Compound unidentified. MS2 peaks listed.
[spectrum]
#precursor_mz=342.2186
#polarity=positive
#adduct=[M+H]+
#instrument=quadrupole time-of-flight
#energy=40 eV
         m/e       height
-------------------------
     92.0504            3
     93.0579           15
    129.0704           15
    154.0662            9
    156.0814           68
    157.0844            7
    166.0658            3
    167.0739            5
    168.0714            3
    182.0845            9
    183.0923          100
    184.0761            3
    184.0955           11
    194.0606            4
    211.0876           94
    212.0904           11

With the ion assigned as [M+H]+, the free molecule has mass 342.2186 - 1.0073 = 341.2113.
Neutral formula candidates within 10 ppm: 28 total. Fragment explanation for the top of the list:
C11H29FN7O2P +2.6 ppm, 65%
C20H27N3O2 +2.9 ppm, 89%
C10H25F2N9O2 +4.1 ppm, 75%
Result: C20H27N3O2 explains the most MS/MS signal at +2.9 ppm, RDBE 9.
Reading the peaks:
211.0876 C13H11N2O+, loss of C7H17NO
183.0923 C12H11N2+, loss of C8H17NO2
182.0845 C12H10N2+, loss of C8H18NO2
156.0814 C11H10N+, loss of C9H18N2O2
93.0579 C6H7N+, loss of C14H21N2O2
Matched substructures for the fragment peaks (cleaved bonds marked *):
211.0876 *C(=O)c1cccc(NCc2ccccn2)c1
183.0923 *c1cccc(NCc2ccccn2)c1
182.0845 *c1cccc(NCc2ccccn2)c1
93.0579 *Cc1ccccn1
The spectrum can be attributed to N-(4-hydroxy-5-methylhexan-3-yl)-3-{[(pyridin-2-yl)methyl]amino}benzamide, C20H27N3O2, CCC(NC(=O)c1cccc(NCc2ccccn2)c1)C(O)C(C)C.
